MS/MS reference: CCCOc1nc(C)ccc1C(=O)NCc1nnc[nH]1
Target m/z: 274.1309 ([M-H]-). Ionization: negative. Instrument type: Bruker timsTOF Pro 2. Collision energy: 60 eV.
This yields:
S (>30%) at m/z 108.0452 [C6H6NO-],132.0562,133.0405 [C7H5N2O-].
M (5-30%) at m/z 68.0265 [C2H2N3-],106.0285 [C6H4NO-],151.0511 [C7H7N2O2-],158.0366.
W (<5%) at m/z 95.0343,116.0247,186.0787 [C9H8N5-],201.0785 [C10H9N4O-].
Collision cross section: 168.2
